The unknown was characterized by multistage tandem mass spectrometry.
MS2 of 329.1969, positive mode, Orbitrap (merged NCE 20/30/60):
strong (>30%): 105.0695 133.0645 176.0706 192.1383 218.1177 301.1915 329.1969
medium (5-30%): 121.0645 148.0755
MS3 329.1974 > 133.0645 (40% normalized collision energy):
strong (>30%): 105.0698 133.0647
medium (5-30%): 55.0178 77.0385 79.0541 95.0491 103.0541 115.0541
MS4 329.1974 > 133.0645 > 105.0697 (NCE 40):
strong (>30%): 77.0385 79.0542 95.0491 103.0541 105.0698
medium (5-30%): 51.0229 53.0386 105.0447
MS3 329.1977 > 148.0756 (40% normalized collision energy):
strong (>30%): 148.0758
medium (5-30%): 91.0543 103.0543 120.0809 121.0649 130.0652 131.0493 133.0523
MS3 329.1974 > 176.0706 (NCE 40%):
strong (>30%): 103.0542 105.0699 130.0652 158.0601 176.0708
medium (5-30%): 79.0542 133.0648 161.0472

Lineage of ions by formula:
C18H25N4O2+ -(C9H16N4O)-> C9H9O+ -(CO)-> C8H9+
C18H25N4O2+ -(C9H15N3O)-> C9H10NO+
C18H25N4O2+ -(C8H15N3)-> C10H10NO2+
Q: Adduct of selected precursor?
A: [M+H]+
Q: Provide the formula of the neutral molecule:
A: C18H24N4O2
Q: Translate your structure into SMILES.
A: CCCOc1ccc2c(c1)CCN(C(=O)Cc1cn(CC)nn1)C2
